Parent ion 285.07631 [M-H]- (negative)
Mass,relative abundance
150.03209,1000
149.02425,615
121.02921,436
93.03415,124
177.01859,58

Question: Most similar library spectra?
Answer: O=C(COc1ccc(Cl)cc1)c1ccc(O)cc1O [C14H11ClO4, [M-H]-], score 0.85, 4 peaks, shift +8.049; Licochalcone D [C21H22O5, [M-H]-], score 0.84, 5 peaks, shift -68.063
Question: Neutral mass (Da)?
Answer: 286.0841
Question: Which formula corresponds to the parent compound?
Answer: C16H14O5
Question: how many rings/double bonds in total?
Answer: 10
Question: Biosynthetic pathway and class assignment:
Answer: Shikimates and Phenylpropanoids > Flavonoids > Chalcones
Question: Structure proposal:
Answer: COc1c(C=CC(=O)c2ccc(O)cc2)ccc(O)c1O
Question: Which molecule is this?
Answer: Licochalcone B
Question: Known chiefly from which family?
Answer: Fabaceae
Question: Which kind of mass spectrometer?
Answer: Orbitrap ID-X
Question: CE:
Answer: NCE 60%
